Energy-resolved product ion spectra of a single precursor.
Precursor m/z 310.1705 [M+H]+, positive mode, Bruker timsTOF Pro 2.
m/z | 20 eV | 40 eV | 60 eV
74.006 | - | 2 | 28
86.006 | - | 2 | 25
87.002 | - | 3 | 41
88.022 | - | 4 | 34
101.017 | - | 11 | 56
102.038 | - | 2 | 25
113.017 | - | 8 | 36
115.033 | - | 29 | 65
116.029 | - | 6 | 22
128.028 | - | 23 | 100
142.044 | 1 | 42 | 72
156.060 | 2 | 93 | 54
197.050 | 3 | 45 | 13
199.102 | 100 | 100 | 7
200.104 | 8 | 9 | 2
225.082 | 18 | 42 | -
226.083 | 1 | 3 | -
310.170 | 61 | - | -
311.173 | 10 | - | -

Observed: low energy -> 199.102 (C8H15N4S+) base peak; high energy -> 128.028 (C4H6N3S+) base peak.
What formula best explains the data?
C14H23N5OS
Q: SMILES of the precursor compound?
Cc1nsc(N2CCCN(C(=O)NCC3CCC3)CC2)n1
